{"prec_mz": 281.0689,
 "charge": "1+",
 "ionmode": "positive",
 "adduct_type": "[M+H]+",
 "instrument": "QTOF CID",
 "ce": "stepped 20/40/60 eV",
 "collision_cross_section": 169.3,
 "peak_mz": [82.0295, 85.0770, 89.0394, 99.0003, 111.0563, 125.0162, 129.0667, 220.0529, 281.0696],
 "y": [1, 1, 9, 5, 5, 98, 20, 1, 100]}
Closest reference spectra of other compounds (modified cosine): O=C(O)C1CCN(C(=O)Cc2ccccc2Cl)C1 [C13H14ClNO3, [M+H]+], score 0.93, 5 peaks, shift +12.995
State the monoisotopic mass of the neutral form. 280.0615
Formulas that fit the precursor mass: C13H13ClN2O3 (+0.5 ppm), C9H14F2N4S2 (-4.2 ppm), C11H18ClO4P (-5.4 ppm), C7H15ClF2N2O5 (-7.6 ppm); 44 CHNOPSFCl formulas within 10 ppm
State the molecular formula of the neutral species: C13H13ClN2O3
Precursor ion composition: C13H14ClN2O3+
Write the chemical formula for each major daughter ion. 129.0667 C5H9N2O2+, 125.0162 C7H6Cl+, 89.0394 C7H5+
Are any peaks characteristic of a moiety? 125.0162 = chlorobenzyl
How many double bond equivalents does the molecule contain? 8
Inferred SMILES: O=C1NCC2(CN(C(=O)Cc3ccc(Cl)cc3)C2)O1
